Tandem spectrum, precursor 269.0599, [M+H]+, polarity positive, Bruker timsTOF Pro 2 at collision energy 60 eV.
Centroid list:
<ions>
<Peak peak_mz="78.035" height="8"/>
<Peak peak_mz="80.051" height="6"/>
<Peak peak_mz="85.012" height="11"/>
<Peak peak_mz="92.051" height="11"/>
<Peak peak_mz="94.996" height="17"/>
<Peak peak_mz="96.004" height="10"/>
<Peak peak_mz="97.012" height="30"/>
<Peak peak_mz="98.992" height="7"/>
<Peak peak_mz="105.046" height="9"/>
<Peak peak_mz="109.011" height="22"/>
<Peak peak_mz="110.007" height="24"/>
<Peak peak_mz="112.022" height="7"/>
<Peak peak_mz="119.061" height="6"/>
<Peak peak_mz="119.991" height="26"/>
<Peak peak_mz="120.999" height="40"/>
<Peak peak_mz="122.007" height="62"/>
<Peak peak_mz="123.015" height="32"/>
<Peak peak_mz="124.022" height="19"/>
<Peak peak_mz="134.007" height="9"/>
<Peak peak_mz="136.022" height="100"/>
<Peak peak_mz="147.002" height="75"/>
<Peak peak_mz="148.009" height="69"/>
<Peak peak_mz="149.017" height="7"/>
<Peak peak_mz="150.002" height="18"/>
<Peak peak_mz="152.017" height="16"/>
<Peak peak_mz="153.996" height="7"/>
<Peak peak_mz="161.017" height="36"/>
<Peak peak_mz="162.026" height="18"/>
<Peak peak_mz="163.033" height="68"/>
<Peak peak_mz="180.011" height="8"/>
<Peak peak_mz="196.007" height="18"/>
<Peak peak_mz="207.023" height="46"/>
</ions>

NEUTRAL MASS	268.0518
PRECURSOR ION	C11H13N2O4S+
FORMULA	C11H12N2O4S
RDBE	7
GROUPS	carboxylic acid, methoxy, thiophene, pyrimidine
SMILES	COCc1nc(OC)c2c(C)c(C(=O)O)sc2n1
